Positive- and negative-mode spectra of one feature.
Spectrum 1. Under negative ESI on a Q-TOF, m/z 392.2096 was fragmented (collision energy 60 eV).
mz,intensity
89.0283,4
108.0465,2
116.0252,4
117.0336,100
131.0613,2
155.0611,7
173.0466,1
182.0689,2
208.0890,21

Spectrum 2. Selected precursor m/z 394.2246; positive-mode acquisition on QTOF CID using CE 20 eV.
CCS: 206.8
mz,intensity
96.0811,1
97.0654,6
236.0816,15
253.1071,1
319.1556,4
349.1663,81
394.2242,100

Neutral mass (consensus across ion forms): 393.2169 from 392.2096 as [M-H]-; 393.2173 from 394.2246 as [M+H]+
Formula	C22H27N5O2
Fragments	from the [M-H]- precursor, 208.0890 C13H10N3-, 116.0252 C6H2N3-
Smiles	CN(C)C1(CNC(=O)c2cnc3c(cnn3Cc3ccccc3)c2)CCOCC1
